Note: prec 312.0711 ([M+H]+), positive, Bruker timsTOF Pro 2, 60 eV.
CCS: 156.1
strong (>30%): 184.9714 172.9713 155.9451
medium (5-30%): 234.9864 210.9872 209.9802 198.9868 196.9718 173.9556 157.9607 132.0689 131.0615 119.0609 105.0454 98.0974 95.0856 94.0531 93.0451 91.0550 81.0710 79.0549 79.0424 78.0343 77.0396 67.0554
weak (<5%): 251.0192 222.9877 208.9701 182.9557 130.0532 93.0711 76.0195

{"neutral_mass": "311.0633", "precursor_ion": "C13H19BrN3O+", "fragments": "196.9718 C7H6BrN2+; 184.9714 C6H6BrN2+; 172.9713 C5H6BrN2+; 155.9451 C5H3BrN+; 105.0454 C6H5N2+; 81.0710 C6H9+; 79.0549 C6H7+; 77.0396 C6H5+", "formula": "C13H18BrN3O", "rdbe": "6", "groups": "amide, pyridine, aryl bromide", "smiles": "NC(=O)CC1CCCN(c2ncccc2Br)CC1"}
